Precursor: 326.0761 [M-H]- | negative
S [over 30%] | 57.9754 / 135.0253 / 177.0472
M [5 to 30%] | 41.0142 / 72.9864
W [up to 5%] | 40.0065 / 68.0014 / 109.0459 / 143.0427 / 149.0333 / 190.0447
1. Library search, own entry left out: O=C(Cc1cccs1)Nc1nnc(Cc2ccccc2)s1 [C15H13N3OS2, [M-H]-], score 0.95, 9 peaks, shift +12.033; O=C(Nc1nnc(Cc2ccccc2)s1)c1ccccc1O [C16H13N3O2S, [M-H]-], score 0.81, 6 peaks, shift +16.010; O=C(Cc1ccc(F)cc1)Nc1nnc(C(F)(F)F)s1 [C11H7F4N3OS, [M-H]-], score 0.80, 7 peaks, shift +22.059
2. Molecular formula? C17H14FN3OS
3. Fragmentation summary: 135.0253 C8H4FO-
4. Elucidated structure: Cc1ccccc1-c1nnc(NC(=O)Cc2ccc(F)cc2)s1
5. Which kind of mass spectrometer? Orbitrap ID-X
6. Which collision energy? 60% (normalized)
